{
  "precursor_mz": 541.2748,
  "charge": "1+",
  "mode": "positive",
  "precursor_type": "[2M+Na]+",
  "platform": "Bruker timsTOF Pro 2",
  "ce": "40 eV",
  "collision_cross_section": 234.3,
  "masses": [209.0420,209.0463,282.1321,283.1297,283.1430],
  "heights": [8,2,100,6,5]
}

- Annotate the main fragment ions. 282.1321 C13H17N5NaO+; 209.0420 C9H6N4NaO+
- Provide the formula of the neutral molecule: C13H17N5O
- Can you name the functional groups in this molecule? urea; pyridine; pyrazole
- Assigned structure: CC(C)CNC(=O)Nc1ccc(-n2cccn2)nc1
- Can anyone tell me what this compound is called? 3-(2-methylpropyl)-1-[6-(1H-pyrazol-1-yl)pyridin-3-yl]urea
